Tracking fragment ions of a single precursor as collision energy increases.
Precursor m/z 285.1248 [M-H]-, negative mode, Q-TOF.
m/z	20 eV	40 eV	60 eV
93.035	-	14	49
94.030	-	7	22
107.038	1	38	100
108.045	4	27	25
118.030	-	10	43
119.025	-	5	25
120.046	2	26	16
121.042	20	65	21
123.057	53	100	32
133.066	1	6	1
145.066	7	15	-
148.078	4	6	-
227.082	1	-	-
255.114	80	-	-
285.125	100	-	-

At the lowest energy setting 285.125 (C16H17N2O3-) is the base peak; at the highest, 107.038 (C6H5NO-) is.
Write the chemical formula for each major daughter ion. 255.114 C15H15N2O2-; 145.066 C10H9O-; 123.057 C6H7N2O-; 121.042 C6H5N2O-; 120.046 C7H6NO-; 118.030 C7H4NO-; 108.045 C6H6NO-; 107.038 C6H5NO-
Which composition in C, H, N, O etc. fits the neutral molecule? C16H18N2O3
Inferred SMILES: OCC1(NCc2ncccc2O)CCOc2ccccc21
